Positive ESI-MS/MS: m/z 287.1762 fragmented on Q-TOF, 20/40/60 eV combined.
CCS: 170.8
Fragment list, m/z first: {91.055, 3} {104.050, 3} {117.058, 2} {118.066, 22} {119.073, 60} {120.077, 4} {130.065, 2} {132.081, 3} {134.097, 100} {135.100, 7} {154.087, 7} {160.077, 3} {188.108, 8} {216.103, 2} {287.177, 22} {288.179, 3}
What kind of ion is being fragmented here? [M+H]+. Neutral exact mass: 286.1681. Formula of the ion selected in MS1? C17H23N2O2+. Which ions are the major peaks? 188.108 C12H14NO+; 154.087 C8H12NO2+; 134.097 C9H12N+; 119.073 C8H9N+; 118.066 C8H8N+. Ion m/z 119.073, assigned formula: C8H9N+. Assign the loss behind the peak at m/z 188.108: C5H9NO. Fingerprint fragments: 91.055 = benzyl/tropylium. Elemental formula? C17H22N2O2. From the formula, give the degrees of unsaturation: 8. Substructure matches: amide; lactam; benzene ring. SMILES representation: CCc1ccccc1N1CC(C(=O)NC2CC2C)CC1=O.
